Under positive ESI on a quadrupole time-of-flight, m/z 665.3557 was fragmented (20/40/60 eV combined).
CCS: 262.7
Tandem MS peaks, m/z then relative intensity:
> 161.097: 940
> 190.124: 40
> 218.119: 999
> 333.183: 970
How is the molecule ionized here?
[2M+H]+
So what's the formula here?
C18H24N2O4
Equivalents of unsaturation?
8
State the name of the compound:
2-[(4-tert-butylphenyl)formamido]-N-(5-methyl-2-oxooxolan-3-yl)acetamide
Compound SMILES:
CC1CC(NC(=O)CNC(=O)c2ccc(C(C)(C)C)cc2)C(=O)O1
